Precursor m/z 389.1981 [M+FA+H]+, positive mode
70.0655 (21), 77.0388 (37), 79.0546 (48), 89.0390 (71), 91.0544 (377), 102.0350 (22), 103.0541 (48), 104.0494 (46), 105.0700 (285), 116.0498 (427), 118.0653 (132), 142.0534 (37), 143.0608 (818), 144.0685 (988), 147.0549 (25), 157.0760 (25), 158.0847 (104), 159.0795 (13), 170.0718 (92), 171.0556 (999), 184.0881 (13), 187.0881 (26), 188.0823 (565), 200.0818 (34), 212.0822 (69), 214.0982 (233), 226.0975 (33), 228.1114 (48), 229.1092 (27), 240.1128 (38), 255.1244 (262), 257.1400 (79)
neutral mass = 342.1856
formula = C19H23FN4O
smiles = CCN1CCN(c2ccc(CNC(=O)c3ccccc3F)cn2)CC1
instrument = Bruker timsTOF Pro 2
collision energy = 60 eV
ccs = 197.5
